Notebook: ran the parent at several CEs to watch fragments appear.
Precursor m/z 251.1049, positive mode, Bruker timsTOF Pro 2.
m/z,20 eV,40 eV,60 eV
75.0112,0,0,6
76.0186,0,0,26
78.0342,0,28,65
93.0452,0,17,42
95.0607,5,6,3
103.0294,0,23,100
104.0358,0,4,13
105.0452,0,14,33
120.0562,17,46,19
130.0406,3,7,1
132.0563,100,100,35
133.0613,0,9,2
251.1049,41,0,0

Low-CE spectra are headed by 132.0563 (C7H6N3+); high-CE spectra are headed by 103.0294 (C6H3N2+).
Adduct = [M+H]+
Fragments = 132.0563 C7H6N3+; 120.0562 C6H6N3+; 105.0452 C6H5N2+; 103.0294 C6H3N2+; 93.0452 C5H5N2+; 78.0342 C5H4N+; 76.0186 C5H2N+
Formula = C13H10N6
Smiles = N#Cc1cccnc1NCc1nnc2ccccn12
Name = 2-[({[1,2,4]triazolo[4,3-a]pyridin-3-yl}methyl)amino]pyridine-3-carbonitrile
